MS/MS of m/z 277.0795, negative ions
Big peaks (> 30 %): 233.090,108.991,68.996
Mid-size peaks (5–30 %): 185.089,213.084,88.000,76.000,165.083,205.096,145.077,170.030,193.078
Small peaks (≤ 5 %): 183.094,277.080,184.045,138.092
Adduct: [M-H]-
Neutral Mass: 278.0878
Formula: C11H13F3N2O3
Smiles: CC1CCCN(c2nc(C(F)(F)F)c(C(=O)O)o2)C1
Instrument: Orbitrap ID-X, MSn scans merged into one pseudo-MS2
Collision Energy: merged NCE 15/20/40/60
